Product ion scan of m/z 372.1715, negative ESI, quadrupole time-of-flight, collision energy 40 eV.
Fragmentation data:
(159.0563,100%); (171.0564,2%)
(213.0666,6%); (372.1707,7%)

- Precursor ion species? [M-H]-
- Provide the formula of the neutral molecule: C23H23N3O2
- Proposed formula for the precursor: C23H22N3O2-
- Report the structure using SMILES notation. C(=O)(CCCc1nc2ccccc2c(=O)[nH]1)N1CC2CCC1c1ccccc12
